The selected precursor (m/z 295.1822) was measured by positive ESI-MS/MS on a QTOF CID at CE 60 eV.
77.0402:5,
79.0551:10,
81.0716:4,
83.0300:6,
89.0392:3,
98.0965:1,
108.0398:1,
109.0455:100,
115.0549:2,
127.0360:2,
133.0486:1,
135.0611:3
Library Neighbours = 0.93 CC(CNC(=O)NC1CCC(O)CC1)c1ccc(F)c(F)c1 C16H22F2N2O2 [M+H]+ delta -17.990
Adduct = [M+H]+
Formula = C16H23FN2O2
Precursor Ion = C16H24FN2O2+
Smiles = O=C(NCCCc1cccc(F)c1)NCCC1(O)CCC1
Name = 1-[3-(3-fluorophenyl)propyl]-3-[2-(1-hydroxycyclobutyl)ethyl]urea
